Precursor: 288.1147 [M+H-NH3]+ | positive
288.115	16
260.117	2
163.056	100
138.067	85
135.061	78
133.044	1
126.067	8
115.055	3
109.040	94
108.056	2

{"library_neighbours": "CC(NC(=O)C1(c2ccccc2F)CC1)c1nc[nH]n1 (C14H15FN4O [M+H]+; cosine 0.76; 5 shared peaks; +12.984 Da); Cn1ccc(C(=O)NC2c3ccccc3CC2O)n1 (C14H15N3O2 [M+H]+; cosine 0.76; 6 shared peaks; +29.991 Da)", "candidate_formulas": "C17H21ClN2O (-0.9 ppm), C15H17FN4O2 (+1.4 ppm), C10H18ClFN8 (+4.2 ppm), C8H14F2N10O (+6.4 ppm); 35 CHNOPSFCl formulas within 10 ppm", "formula": "C15H17FN4O2", "smiles": "Cc1cc(C(=O)NCC(Cc2ccc(F)cc2)C(N)=O)[nH]n1", "name": "2-[(4-fluorophenyl)methyl]-3-[(3-methyl-1H-pyrazol-5-yl)formamido]propanamide", "instrument": "Bruker timsTOF Pro 2", "collision_energy": "20 eV", "ccs": "162.2"}
